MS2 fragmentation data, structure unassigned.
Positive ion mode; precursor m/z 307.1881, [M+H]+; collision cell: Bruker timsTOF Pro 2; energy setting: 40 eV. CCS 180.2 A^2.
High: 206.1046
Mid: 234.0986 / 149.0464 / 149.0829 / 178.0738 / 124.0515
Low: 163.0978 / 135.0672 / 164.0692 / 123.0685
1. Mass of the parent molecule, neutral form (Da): 306.1804
2. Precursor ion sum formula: C14H23N6O2+
3. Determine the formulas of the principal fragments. 234.0986 C10H12N5O2+; 206.1046 C9H12N5O+; 178.0738 C7H8N5O+; 149.0464 C6H5N4O+
4. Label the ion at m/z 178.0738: C7H8N5O+
5. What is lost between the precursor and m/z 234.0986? C4H11N
6. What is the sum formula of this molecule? C14H22N6O2
7. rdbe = 7
8. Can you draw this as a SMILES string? CCN(CC(=O)NC(C)(C)C)c1nc2c(cnn2C)c(=O)[nH]1
